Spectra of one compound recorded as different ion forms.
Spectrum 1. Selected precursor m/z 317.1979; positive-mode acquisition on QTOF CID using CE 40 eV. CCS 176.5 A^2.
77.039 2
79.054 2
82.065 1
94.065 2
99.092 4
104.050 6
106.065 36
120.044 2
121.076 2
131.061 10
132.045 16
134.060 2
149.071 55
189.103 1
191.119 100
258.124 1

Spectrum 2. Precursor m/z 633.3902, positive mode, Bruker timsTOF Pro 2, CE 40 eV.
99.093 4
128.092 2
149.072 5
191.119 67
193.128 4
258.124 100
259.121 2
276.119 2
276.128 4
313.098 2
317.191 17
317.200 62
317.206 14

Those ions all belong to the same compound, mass 316.1906 from 317.1979 as [M+H]+; 316.1915 from 633.3902 as [2M+H]+.
{"formula": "C17H24N4O2", "fragments": "from the [M+H]+ precursor, 191.119 C11H15N2O+, 149.071 C8H9N2O+, 132.045 C8H6NO+, 131.061 C8H7N2+, 106.065 C7H8N+", "smiles": "CCCCc1noc(CNc2cccc(C(=O)NC(C)C)c2)n1"}
